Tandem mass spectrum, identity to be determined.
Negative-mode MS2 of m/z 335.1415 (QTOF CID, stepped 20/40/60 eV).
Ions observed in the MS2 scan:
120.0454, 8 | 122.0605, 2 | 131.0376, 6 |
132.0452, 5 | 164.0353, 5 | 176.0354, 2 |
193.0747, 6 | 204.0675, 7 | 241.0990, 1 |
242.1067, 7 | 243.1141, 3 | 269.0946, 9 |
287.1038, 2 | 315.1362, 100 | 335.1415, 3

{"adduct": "[M-H]-", "neutral_mass": "336.1485", "precursor_ion": "C17H20FN2O4-", "fragments": "315.1362 C17H19N2O4-; 243.1141 C14H15N2O2-; 132.0452 C8H6NO-; 131.0376 C8H5NO-; 120.0454 C7H6NO-", "neutral_losses": "FH (hydrogen fluoride) to 315.1362", "formula": "C17H21FN2O4", "rdbe": "8", "groups": "ester; amide; lactam; benzene ring; aryl fluoride", "smiles": "CCOC(=O)c1cc(NC(=O)C2CCN(C)C(=O)C2)c(F)cc1C", "name": "ethyl 4-fluoro-2-methyl-5-(1-methyl-2-oxopiperidine-4-amido)benzoate"}
